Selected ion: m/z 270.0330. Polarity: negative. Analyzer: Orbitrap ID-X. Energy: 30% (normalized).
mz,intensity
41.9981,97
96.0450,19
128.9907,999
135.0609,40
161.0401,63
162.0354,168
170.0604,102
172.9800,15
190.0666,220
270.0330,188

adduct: [M-H]-
neutral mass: 271.0411
precursor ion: C12H10ClFNO3-
formula: C12H11ClFNO3
rdbe: 7
groups: carboxylic acid, amide, benzene ring, pyrrolidine, aryl fluoride, aryl chloride
smiles: O=C(O)C1CCCN1C(=O)c1cccc(F)c1Cl
